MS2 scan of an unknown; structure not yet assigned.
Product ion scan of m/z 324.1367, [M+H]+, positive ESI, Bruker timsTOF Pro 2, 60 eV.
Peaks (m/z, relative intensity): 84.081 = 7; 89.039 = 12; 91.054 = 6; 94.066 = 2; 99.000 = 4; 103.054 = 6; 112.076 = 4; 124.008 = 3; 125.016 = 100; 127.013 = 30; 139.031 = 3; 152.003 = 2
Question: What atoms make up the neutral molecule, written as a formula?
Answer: C17H22ClNO3
Question: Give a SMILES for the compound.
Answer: CC(C)C(C(=O)N1CCC(C(=O)O)CC1)c1cccc(Cl)c1
